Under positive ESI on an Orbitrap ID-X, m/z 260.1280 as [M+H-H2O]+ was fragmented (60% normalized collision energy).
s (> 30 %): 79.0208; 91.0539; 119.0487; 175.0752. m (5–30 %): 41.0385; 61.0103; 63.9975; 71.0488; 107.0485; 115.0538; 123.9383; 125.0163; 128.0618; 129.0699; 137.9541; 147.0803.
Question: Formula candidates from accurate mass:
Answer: C13H21F2NOS (+0.3 ppm), C15H19NO4 (-0.4 ppm), C10H19F4NO3 (+4.3 ppm), C16H20FNS (+4.5 ppm), C8H16F5N5 (-4.7 ppm); 9 CHNOPSFCl formulas within 5 ppm
Question: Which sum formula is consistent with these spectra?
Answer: C15H19NO4
Question: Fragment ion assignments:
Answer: 175.0752 C11H11O2+, 147.0803 C10H11O+, 128.0618 C10H8+, 119.0487 C8H7O+, 107.0485 C7H7O+, 91.0539 C7H7+, 71.0488 C4H7O+, 41.0385 C3H5+
Question: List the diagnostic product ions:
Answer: 91.0539 = benzyl/tropylium
Question: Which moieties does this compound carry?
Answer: carboxylic acid; amide; benzene ring
Question: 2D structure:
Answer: C(=O)(NCC(C)C(=O)O)c1cccc(C2CCOC2)c1
